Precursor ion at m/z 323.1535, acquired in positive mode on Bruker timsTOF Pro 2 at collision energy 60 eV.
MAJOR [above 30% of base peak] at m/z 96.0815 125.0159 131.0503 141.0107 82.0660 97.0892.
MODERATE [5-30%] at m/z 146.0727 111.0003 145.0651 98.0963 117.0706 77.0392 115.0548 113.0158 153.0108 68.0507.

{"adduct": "[M+H]+", "fragments": "131.0503 C9H7O+; 125.0159 C7H6Cl+; 96.0815 C6H10N+", "formula": "C17H23ClN2O2", "groups": "amide, tertiary amine, benzene ring, piperidine, aryl chloride", "smiles": "O=C(CN1CCC(Oc2ccccc2Cl)CC1)NCC1CC1"}
